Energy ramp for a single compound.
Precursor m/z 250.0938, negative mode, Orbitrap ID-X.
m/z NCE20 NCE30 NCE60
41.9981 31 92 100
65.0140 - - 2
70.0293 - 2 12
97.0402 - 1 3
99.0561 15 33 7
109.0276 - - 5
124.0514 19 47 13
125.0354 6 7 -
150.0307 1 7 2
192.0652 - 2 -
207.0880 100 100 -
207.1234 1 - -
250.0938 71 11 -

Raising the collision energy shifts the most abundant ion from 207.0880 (C9H11N4O2-) to 41.9981 (CNO-).
Name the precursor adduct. [M-H]-
Formula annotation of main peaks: 207.0880 C9H11N4O2-; 124.0514 C5H6N3O-; 99.0561 C4H7N2O-; 70.0293 C3H4NO-; 41.9981 CNO-
What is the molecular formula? C10H13N5O3
Resolved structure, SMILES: COc1nccc(NC(=O)N2CCNC(=O)C2)n1
